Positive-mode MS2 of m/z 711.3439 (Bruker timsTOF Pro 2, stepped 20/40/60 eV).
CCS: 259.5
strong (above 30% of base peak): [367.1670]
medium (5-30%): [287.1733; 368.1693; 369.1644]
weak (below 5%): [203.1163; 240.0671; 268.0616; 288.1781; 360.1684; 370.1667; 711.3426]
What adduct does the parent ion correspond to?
[2M+Na]+
Based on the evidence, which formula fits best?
C16H28N2O4S
What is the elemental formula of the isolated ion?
C32H56N4NaO8S2+
Major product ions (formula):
287.1733 C15H24N2NaO2+
Proposed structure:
CC(NC(=O)C1(S(C)(=O)=O)CCCC1)C(=O)N1CCCCC1C
